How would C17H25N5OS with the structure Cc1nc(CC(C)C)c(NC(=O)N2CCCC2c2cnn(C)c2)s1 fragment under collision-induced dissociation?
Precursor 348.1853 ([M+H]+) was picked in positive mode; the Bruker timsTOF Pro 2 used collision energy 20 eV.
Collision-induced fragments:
135.093  6% (C8H11N2+); 152.119  41% (C8H14N3+); 197.075  82% (C9H13N2OS+); 348.186  100% (C17H26N5OS+)
